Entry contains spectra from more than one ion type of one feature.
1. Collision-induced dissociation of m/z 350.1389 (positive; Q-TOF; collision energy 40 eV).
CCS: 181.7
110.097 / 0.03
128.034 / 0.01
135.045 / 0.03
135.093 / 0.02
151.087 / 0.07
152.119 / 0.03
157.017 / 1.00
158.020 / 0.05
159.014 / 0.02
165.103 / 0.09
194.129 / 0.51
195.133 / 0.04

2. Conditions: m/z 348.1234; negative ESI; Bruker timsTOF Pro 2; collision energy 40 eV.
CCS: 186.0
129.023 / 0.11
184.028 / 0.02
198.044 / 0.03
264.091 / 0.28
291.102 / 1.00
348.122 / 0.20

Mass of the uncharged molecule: 349.1316 from 350.1389 as [M+H]+, 349.1307 from 348.1234 as [M-H]-.
- Identify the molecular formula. C16H20ClN5O2
- What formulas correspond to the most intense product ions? from the [M-H]- precursor, 264.091 C13H15ClN3O-; 129.023 C5H6ClN2-
- Identify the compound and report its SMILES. CCc1n[nH]c(C(=O)N2CC3CCCC3(c3nnc(C)o3)C2)c1Cl
